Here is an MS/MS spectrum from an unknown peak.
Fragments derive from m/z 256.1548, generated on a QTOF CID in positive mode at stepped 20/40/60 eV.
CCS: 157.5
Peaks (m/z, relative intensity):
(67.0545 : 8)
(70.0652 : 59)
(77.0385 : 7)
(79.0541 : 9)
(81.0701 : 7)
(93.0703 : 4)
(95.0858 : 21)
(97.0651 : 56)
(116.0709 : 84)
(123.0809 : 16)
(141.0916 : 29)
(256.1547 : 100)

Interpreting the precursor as [M+H]+ gives M = 256.1548 - 1.0073, i.e. 255.1475 Da.
For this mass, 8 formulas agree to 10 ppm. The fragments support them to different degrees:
C13H21NO4 +1.8 ppm, 100%
C14H17N5 -3.4 ppm, 38%
C7H22N5O3P +5.9 ppm, 53%
C14H22FNS +7.2 ppm, 38%
C11H18FN5O -7.9 ppm, 62%
Fragments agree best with C13H21NO4, which has 4 rings plus double bonds and a +1.8 ppm error.
Annotated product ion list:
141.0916 C8H13O2+, loss of C5H9NO2
116.0709 C5H10NO2+, loss of C8H12O2
97.0651 C6H9O+, loss of C7H13NO3
95.0858 C7H11+, loss of C6H11NO4
70.0652 C4H8N+, loss of C9H14O4; pyrrolinium (proline/pyrrolidine immonium)
Suggested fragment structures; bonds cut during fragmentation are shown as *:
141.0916 *C(=O)CCC1CCCOC1
116.0709 *N1CCCC1C(=O)O
97.0651 *CC1CCCOC1
70.0652 *C1CCCN1*
Identified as O=C(O)C1CCCN1C(=O)CCC1CCCOC1 (molecular formula C13H21NO4).
